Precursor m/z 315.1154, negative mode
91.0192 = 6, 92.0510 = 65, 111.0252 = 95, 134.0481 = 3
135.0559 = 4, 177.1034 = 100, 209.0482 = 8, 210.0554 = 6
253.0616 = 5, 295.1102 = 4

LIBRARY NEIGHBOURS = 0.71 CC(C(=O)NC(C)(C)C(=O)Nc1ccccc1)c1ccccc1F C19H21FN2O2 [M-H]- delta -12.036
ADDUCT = [M-H]-
FORMULA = C17H17FN2O3
FRAGMENTS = 177.1034 C10H13N2O-, 111.0252 C6H4FO-, 92.0510 C6H6N-
NAME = 2-fluoro-4-hydroxy-N-{4-[(propan-2-yl)carbamoyl]phenyl}benzamide
SMILES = CC(C)NC(=O)c1ccc(NC(=O)c2ccc(O)cc2F)cc1
INSTRUMENT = Bruker timsTOF Pro 2
COLLISION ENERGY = 40 eV
CCS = 184.0
